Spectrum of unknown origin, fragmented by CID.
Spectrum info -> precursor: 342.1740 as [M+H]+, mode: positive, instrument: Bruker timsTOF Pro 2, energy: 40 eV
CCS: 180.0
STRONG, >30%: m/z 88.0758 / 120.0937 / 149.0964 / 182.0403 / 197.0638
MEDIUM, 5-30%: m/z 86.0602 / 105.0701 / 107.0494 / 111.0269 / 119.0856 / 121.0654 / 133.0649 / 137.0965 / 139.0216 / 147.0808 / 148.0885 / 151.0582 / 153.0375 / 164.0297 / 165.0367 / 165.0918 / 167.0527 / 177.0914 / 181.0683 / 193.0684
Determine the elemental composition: C17H27NO4S
What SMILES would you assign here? CCCOc1cc(C)c(C(C)C)cc1S(=O)(=O)N1CCOCC1
Identified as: 4-[4-methyl-5-(propan-2-yl)-2-propoxybenzenesulfonyl]morpholine
